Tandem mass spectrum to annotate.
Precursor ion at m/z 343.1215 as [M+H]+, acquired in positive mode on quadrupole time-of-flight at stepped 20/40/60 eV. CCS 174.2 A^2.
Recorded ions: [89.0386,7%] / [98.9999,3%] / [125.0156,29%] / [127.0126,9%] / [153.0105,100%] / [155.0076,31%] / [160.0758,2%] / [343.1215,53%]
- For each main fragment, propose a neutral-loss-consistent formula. 153.0105 C8H6ClO+, 125.0156 C7H6Cl+, 89.0386 C7H5+
- Which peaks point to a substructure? 125.0156 = chlorobenzyl
- Neutral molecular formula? C19H19ClN2O2
- Rings/DBs: 11
- Structure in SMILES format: Cc1ccc(C(=O)N2CC3CC(C2)c2cccc(=O)n2C3)c(Cl)c1
